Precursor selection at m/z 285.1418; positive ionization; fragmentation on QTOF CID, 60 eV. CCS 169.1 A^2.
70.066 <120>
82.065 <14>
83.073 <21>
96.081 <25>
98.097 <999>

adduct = [M+H]+
formula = C14H18F2N2O2
groups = amide; tertiary amine; benzene ring; piperidine
smiles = CN1CCCCC1C(=O)Nc1ccc(OC(F)F)cc1
